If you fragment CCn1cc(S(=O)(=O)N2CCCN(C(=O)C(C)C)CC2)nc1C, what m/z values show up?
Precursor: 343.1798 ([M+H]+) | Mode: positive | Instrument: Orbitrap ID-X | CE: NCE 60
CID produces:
over 30% | 111.0913
5 to 30% | 41.0384 43.0541 44.0493 56.0492 58.0649 70.0648 83.0600 98.0834 99.0913 115.0321 117.0569 121.0644 132.0803 157.0425 163.0531 191.0481
up to 5% | 68.0491 82.0648 216.0804
